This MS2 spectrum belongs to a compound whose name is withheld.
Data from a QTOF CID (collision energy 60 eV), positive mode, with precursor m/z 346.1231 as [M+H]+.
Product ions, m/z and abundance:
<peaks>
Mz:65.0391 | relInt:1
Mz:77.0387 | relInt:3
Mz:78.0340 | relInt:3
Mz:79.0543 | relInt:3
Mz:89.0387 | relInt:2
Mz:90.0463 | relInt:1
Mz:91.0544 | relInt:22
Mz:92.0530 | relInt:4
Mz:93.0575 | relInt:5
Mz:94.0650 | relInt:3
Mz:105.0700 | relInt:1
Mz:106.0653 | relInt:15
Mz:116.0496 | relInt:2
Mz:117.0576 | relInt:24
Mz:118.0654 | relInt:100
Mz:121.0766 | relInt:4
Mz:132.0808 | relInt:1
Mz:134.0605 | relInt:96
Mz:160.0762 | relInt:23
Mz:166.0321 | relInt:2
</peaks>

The [M+H]+ assignment implies a neutral mass of 346.1231 - 1.0073 = 345.1158 Da.
Formula: C17H19N3O3S, +3.2 ppm, RDBE 10 (one of 70 candidates at 10 ppm).
Candidate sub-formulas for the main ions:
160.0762 C10H10NO+, loss of C7H10N2O2S
134.0605 C8H8NO+, loss of C9H12N2O2S
121.0766 C7H9N2+, loss of C10H11NO3S
118.0654 C8H8N+, loss of C9H12N2O3S
117.0576 C8H7N+, loss of C9H13N2O3S
106.0653 C7H8N+, loss of C10H12N2O3S
94.0650 C6H8N+, loss of C11H12N2O3S
93.0575 C6H7N+, loss of C11H13N2O3S
91.0544 C7H7+, loss of C10H13N3O3S; benzyl/tropylium
Here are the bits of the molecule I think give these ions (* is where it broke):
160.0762 *c1ccc2c(c1)CCN2C(C)=O
121.0766 *NCCc1ccccn1
118.0654 *c1ccc2c(c1)CCN2*
117.0576 *c1ccc2c(c1)CCN2*
Result: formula C17H19N3O3S, SMILES CC(=O)N1CCc2cc(S(=O)(=O)NCCc3ccccn3)ccc21
